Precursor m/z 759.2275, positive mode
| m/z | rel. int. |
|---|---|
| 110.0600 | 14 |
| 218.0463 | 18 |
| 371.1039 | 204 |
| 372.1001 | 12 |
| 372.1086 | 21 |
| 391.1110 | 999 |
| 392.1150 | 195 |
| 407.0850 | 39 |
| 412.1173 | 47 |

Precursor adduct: [2M+Na]+
What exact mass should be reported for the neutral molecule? 368.1206
Determine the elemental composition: C17H21FN2O4S
What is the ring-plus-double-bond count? 8
Structure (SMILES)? COC1CS(=O)(=O)C2CN(C(=O)NC3CC3(F)c3ccccc3)CC12
Which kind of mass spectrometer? Bruker timsTOF Pro 2
Which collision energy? stepped 20/40/60 eV
Collision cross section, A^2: 253.3
